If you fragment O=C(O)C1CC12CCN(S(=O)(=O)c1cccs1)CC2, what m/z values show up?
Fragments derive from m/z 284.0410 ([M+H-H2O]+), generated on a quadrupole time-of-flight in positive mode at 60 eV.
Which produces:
77.0391 : 100 <C6H5+> / 79.0577 : 57 / 80.0625 : 77 <C6H8+> / 82.0655 : 71 <C5H8N+> / 82.9950 : 96 <C4H3S+> / 98.9913 : 97 / 102.0452 : 26 <C8H6+> / 108.0806 : 77 <C7H10N+> / 111.0066 : 9
CCS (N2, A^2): 159.6
